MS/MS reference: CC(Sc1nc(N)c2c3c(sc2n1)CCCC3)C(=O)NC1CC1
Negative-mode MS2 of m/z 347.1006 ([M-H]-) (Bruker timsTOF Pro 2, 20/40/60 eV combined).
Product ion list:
81.045:5;86.991:6 (C3H3OS-);150.038:33;177.049:4;202.043:6 (C10H8N3S-);236.032:13 (C10H10N3S2-);259.101:100;347.100:92 (C16H19N4OS2-)
Collision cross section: 183.9
